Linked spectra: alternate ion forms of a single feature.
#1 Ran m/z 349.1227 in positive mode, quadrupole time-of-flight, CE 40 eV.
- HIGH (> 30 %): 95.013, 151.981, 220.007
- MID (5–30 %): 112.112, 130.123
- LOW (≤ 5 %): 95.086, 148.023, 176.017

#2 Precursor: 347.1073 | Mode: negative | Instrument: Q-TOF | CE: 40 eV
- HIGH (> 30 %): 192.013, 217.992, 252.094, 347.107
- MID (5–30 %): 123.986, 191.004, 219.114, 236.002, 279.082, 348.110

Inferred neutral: 348.1154 from 349.1227 as [M+H]+; 348.1146 from 347.1073 as [M-H]-
- From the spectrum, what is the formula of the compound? C17H20N2O4S
- Determine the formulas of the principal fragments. from the [M-H]- precursor, 252.094 C12H16N2O2S-; 217.992 C10H4NO3S-; 192.013 C9H6NO2S-; 191.004 C9H5NO2S-; 123.986 C5H2NOS-
- Which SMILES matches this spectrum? N1(C(=O)c2ccsc2NC(=O)c2ccco2)CC(C)OC(C)(C)C1
